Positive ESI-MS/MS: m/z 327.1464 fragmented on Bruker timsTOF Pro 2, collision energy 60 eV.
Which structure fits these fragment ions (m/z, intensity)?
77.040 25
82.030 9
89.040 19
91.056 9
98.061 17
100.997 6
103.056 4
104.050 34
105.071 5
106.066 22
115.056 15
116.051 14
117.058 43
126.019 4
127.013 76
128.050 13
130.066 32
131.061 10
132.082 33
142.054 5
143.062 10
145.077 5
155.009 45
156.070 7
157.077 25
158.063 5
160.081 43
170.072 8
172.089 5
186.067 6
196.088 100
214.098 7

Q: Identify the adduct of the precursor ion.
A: [M+H]+
Q: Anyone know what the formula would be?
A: C17H18N4O3
Q: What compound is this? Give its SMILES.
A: C1(=O)CC(c2noc(C3CC(=O)N(C)C3)n2)CN1c1ccccc1
Q: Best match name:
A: 4-[5-(1-methyl-5-oxopyrrolidin-3-yl)-1,2,4-oxadiazol-3-yl]-1-phenylpyrrolidin-2-one
